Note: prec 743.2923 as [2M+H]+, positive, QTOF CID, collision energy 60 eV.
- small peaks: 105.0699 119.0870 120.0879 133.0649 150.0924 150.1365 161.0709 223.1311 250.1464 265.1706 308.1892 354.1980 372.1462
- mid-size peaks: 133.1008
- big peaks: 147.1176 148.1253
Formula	C18H21N5O2S
Fragments	148.1253 C11H16+; 147.1176 C11H15+; 133.1008 C10H13+
Rdbe	11
Smiles	Cc1c(C)c(C)c(C)c(S(=O)(=O)Nc2cccc(-c3nnn[nH]3)c2)c1C
